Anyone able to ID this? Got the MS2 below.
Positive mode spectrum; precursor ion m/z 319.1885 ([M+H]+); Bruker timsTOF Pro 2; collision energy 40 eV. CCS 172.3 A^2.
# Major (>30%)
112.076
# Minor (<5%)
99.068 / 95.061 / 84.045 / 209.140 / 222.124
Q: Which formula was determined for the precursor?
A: C15H23N6O2+
Q: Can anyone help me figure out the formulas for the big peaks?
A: 112.076 C6H10NO+
Q: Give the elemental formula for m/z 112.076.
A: C6H10NO+
Q: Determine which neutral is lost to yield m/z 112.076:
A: C9H13N5O
Q: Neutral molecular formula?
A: C15H22N6O2
Q: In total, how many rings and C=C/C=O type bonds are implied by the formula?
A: 8
Q: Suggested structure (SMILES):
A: CCn1ncnc1CN1CCOC(C)C1c1nc(C2CC2)no1
